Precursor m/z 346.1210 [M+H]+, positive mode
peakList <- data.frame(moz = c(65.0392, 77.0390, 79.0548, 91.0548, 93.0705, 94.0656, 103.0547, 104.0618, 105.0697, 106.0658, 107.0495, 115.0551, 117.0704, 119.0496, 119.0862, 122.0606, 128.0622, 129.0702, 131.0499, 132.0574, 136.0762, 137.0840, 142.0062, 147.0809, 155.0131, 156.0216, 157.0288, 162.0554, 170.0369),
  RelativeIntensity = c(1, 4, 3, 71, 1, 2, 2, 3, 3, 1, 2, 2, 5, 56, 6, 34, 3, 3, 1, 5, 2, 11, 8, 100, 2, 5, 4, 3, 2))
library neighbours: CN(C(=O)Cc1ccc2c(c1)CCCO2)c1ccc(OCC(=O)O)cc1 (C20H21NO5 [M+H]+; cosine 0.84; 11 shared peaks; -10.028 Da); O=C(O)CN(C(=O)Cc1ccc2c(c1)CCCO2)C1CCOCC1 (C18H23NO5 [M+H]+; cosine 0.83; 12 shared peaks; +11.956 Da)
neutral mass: 345.1132
formula: C19H20ClNO3
precursor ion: C19H21ClNO3+
fragments: 147.0809 C10H11O+; 137.0840 C8H11NO+; 122.0606 C7H8NO+; 119.0496 C8H7O+; 91.0548 C7H7+
diagnostic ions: 91.0548 = benzyl/tropylium, 77.0390 = phenyl
groups: amide, methoxy, benzene ring, aryl chloride
smiles: COc1ccc(N(C)C(=O)Cc2ccc3c(c2)CCCO3)cc1Cl
name: N-(3-chloro-4-methoxyphenyl)-2-(3,4-dihydro-2H-1-benzopyran-6-yl)-N-methylacetamide
instrument: Bruker timsTOF Pro 2
collision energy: 60 eV
ccs: 188.5
